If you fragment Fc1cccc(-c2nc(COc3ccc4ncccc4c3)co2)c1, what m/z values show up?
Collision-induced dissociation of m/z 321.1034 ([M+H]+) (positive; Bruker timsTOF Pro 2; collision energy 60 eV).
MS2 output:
75.0231(10) [C6H3+]
95.0292(10) [C6H4F+]
101.0389(82)
117.0576(14) [C8H7N+]
118.0651(8) [C8H8N+]
121.0451(100)
128.0503(6)
146.0604(40) [C9H8NO+]
148.0563(12) [C9H7FN+]
154.0655(9)
170.0601(14)
